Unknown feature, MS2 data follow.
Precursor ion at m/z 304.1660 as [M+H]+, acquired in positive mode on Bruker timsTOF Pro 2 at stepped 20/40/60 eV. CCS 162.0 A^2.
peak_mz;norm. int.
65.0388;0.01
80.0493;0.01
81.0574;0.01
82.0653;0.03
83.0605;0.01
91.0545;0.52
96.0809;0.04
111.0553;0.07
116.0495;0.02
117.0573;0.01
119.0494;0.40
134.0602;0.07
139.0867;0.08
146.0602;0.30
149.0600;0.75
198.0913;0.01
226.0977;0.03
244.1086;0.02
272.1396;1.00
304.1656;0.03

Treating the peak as [M+H]+ leaves a neutral of 304.1660 - 1.0073 = 303.1587 Da.
Got 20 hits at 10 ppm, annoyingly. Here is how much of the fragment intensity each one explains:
C16H21N3O3 +1.4 ppm, 99%
C10H22N7O2P +4.8 ppm, 61%
C9H18FN9O2 +6.5 ppm, 61%
C16H21N3O3 accounts for the largest share of fragment intensity and is selected (+1.4 ppm, RDBE 8).
Reading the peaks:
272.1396 C15H18N3O2+, loss of methanol (CH4O)
149.0600 C9H9O2+, loss of C7H13N3O
146.0602 C9H8NO+, loss of C7H14N2O2
119.0494 C8H7O+, loss of C8H15N3O2
91.0545 C7H7+, loss of C9H15N3O3; benzyl/tropylium
What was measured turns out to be COCc1ccccc1C(=O)N1CCC2C(C1)NC(=O)N2C, i.e. C16H21N3O3.
